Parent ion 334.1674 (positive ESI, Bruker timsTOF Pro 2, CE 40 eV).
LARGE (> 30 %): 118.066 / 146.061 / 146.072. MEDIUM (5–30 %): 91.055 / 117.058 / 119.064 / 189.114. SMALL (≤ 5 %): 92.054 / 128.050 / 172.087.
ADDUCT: [M+H]+
NEUTRAL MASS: 333.1590
CANDIDATE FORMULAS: C12H25F2NO7 (+0.6 ppm), C19H19N5O (+3.5 ppm), C10H25ClFN5O4 (+6.6 ppm), C10H22F3N5O4 (-6.8 ppm), C12H26ClF2N3O3 (-8.9 ppm); 33 CHNOPSFCl formulas within 10 ppm
FORMULA: C19H19N5O
PRECURSOR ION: C19H20N5O+
GROUPS: amide, nitrile, pyridine, piperazine
SMILES: N#Cc1cccnc1N1CCN(C(=O)C2CC2c2cccnc2)CC1
